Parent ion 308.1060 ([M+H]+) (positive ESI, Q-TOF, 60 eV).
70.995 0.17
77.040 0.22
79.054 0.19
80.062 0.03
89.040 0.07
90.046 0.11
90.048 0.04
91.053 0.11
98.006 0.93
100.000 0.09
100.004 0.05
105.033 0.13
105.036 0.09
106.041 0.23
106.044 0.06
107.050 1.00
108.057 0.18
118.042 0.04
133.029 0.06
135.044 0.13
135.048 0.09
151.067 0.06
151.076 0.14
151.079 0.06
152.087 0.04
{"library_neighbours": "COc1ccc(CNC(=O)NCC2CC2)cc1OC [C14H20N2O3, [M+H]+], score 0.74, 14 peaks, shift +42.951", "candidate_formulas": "C14H17N3O3S (-1.1 ppm), C10H21F3NO2PS (+1.5 ppm), C16H18ClNO3 (+3.9 ppm), C11H19Cl2N5O (+6.7 ppm); 47 CHNOPSFCl formulas within 10 ppm", "formula": "C14H17N3O3S", "groups": "methoxy, urea, benzene ring, thiazole", "smiles": "COc1ccc(CNC(=O)NCc2cscn2)cc1OC"}
